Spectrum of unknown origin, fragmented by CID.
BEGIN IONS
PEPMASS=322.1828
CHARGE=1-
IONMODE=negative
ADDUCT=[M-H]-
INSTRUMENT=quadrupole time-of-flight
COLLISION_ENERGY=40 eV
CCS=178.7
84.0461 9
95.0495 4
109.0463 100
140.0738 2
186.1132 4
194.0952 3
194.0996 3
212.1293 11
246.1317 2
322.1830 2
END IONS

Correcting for [M-H]-, the parent compound comes out at 322.1828 + 1.0073 = 323.1901 Da.
At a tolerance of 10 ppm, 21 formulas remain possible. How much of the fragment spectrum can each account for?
C11H26FN7OS -0.9 ppm, 95%
C18H26FNO3 +1.3 ppm, 100%
C16H28F3NS +1.9 ppm, 85%
C12H27FN5O2P +4.4 ppm, 94%
C11H23F2N7O2 +6.0 ppm, 94%
Result: C18H26FNO3 explains the most MS/MS signal at +1.3 ppm, RDBE 6.
My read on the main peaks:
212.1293 C11H18NO3-, loss of C7H7F
186.1132 C9H16NO3-, loss of C9H9F
109.0463 C7H6F-, loss of C11H19NO3
95.0495 C6H7O-, loss of C12H18FNO2
84.0461 C4H6NO-, loss of C14H19FO2
Verdict: 4-(3-fluorophenyl)-N-[4-(2-hydroxyethyl)oxan-4-yl]-3-methylbutanamide, formula C18H26FNO3, SMILES O=C(CC(C)Cc1cccc(F)c1)NC1(CCO)CCOCC1.
Stereoisomers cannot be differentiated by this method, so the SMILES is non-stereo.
